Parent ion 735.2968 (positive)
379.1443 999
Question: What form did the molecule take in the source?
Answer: [2M+Na]+
Question: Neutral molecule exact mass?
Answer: 356.1536
Question: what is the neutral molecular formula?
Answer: C20H21FN2O3
Question: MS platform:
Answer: Bruker timsTOF Pro 2
Question: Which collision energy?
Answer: 40 eV
Question: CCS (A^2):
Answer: 261.2
